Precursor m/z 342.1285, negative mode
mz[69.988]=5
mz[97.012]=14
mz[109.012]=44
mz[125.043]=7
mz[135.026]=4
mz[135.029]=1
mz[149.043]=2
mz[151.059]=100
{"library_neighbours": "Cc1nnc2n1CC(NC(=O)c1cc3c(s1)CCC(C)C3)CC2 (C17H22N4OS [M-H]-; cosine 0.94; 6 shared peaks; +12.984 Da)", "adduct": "[M-H]-", "candidate_formulas": "C10H23ClFN7OS (+0.1 ppm), C18H21N3O2S (+1.0 ppm), C9H22ClN7O5 (-3.8 ppm), C20H22ClNO2 (+5.4 ppm), C10H26ClN7S2 (-6.4 ppm); 59 CHNOPSFCl formulas within 10 ppm", "formula": "C18H21N3O2S", "fragments": "151.059 C9H11S-; 125.043 C7H9S-; 109.012 C6H5S-; 97.012 C5H5S-", "smiles": "CC1CCc2sc(C(=O)Nc3ccnc(C(=O)N(C)C)c3)cc2C1", "name": "N,N-dimethyl-4-(5-methyl-4,5,6,7-tetrahydro-1-benzothiophene-2-amido)pyridine-2-carboxamide", "instrument": "Bruker timsTOF Pro 2", "collision_energy": "60 eV", "ccs": "195.3"}
